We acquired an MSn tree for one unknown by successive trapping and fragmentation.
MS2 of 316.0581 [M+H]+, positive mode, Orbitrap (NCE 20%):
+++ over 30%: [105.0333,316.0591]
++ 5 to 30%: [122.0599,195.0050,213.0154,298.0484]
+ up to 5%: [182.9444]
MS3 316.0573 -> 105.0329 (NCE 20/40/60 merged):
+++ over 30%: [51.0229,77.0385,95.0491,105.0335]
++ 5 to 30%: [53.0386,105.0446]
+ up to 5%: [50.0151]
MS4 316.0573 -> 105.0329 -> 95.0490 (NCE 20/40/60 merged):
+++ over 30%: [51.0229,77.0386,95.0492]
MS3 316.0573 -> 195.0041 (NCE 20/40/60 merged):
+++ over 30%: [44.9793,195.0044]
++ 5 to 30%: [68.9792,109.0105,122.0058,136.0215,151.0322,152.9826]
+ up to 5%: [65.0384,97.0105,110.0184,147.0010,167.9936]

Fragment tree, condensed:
C15H14N3OS2+ -(C8H9N3S2)-> C7H5O+
C15H14N3OS2+ -(C7H7NO)-> C8H7N2S2+
MolecularFormula: C15H13N3OS2. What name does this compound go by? N-benzoyl-N'-(3-cyano-4,5-dimethyl-2-thienyl)thiourea. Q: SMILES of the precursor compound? Cc1sc(NC(=S)NC(=O)c2ccccc2)c(C#N)c1C.
